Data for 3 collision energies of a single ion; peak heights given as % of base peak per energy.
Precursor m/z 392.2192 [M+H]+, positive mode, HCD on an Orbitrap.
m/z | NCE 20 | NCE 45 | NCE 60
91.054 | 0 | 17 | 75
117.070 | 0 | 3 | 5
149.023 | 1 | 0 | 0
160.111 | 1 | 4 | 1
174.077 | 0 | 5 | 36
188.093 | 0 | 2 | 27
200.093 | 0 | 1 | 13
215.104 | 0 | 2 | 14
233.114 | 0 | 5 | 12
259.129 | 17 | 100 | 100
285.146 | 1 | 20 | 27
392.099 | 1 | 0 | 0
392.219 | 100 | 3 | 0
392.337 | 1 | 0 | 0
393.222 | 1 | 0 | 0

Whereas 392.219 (C21H26N7O+) is the most intense fragment under gentle conditions, 259.129 (C12H15N6O+) prevails under harsh ones.
{"formula": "C21H25N7O", "smiles": "N1(c2nc(N3CCN(Cc4ccccc4)CC3)nc3nccnc23)CCOCC1"}
